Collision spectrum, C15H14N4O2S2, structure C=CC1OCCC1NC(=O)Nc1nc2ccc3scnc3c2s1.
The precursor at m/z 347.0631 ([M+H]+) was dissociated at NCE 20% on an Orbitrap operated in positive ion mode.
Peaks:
MZ	Relative intensity
207.9998	100
114.0913	20
233.9792	20
347.0630	15
97.0647	3
